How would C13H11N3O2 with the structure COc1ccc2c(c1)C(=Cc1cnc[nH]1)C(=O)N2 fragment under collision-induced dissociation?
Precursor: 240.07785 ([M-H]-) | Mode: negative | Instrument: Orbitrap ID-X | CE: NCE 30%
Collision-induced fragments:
MZ <- c(172.01486, 224.04593, 225.05374, 240.07719)
i <- c(7, 22, 100, 12)
label <- c(NA, "C12H6N3O2-", "C12H7N3O2-", "C13H10N3O2-")
